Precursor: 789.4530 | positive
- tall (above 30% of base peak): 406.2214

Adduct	[2M+Na]+
Neutral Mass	383.2321
Formula	C21H29N5O2
Fragments	406.2214 C21H29N5NaO2+
Rdbe	10
Instrument	Bruker timsTOF Pro 2
Collision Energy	20 eV
Ccs	284.2
